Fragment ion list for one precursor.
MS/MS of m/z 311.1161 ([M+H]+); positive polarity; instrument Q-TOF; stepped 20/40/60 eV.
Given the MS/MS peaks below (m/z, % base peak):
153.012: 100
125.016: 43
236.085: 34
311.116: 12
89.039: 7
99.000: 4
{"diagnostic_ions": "125.016 = chlorobenzyl", "formula": "C15H19ClN2O3", "rdbe": "7", "smiles": "Cc1cc(C(=O)N2CCC(C)(NCC(=O)O)C2)ccc1Cl"}
